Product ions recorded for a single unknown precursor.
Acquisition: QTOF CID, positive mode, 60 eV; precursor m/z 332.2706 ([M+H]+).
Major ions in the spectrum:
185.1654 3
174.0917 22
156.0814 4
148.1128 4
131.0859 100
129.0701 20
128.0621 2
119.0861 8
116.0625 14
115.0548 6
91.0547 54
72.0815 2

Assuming [M+H]+, what neutral mass results? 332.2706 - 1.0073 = 331.2633 Da.
10 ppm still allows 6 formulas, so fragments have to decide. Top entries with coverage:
C17H34FN3O2 -0.5 ppm, 8%
C18H38NO2P -2.1 ppm, 7%
C20H33N3O +2.9 ppm, 98%
C17H37N3OS -7.3 ppm, 2%
C13H30FN9 +7.6 ppm, 8%
Highest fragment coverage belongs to C20H33N3O, which deviates by +2.9 ppm and has RDBE 6.
Fragments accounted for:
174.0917 C11H12NO+, loss of C9H22N2
131.0859 C10H11+, loss of C10H23N3O
129.0701 C10H9+, loss of C10H25N3O
116.0625 C9H8+, loss of C11H26N3O
91.0547 C7H7+, loss of C13H27N3O; benzyl/tropylium
Substructure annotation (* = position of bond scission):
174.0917 *C(=O)N1CCc2ccccc2CC1
131.0859 *CCc1ccccc1CC*
129.0701 *CCc1ccccc1CC*
Note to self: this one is CN(C)CCC(NC(=O)N1CCc2ccccc2CC1)C(C)(C)C, C20H33N3O.
